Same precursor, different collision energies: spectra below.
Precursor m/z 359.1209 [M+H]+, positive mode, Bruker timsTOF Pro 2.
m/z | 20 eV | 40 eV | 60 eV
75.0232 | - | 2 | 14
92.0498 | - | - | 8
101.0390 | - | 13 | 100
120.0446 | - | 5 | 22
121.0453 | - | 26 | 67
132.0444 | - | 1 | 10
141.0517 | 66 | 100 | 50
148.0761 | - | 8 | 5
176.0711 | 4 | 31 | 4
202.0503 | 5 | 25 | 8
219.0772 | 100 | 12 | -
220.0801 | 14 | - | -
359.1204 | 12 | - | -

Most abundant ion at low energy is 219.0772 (C11H11N2O3+); at high energy it is 101.0390 (C8H5+).
formula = C19H16F2N2O3
smiles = CC(NC(=O)c1ccc(N2C(=O)CCC2=O)cc1)c1ccc(F)cc1F
